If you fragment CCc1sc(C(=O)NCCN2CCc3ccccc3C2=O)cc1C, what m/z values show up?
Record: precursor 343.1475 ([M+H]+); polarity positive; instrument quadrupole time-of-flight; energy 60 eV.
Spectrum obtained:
**BIG PEAKS** 91.055 [C7H7+]	110.019 [C6H6S+]	153.037 [C8H9OS+]
**MID-SIZE PEAKS** 97.011 [C5H5S+]	130.066 [C9H8N+]	131.050 [C9H7O+]	138.014 [C7H6OS+]	174.092 [C11H12NO+]
Ion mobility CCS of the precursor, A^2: 186.9
